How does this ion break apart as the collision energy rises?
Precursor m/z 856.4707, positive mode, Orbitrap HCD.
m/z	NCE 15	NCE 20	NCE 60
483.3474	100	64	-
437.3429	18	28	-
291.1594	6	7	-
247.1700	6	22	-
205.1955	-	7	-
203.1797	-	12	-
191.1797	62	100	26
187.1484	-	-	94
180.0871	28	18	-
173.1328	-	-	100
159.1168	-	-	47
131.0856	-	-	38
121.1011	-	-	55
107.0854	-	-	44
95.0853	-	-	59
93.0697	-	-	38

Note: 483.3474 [C31H47O4+] is the top peak at low CE, replaced by 173.1328 [C13H17+] once the energy is high.
Adduct	[M+NH4]+
Fragments	483.3474 C31H47O4+; 437.3429 C30H45O2+; 247.1700 C16H23O2+; 203.1797 C15H23+; 191.1797 C14H23+; 187.1484 C14H19+; 173.1328 C13H17+; 159.1168 C12H15+
Formula	C43H66O16
Class	Lipids and lipid-like molecules > Prenol lipids > Terpene glycosides
Smiles	COC(=O)C1(C)CCC2(C(=O)OC3OC(CO)C(O)C(O)C3O)CCC3(C)C(=CCC4C5(C)CCC(OC6OC(C(=O)O)C(O)C(O)C6O)C(C)(C)C5CCC43C)C2C1
Reported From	Talinum fruticosum, Chenopodium quinoa
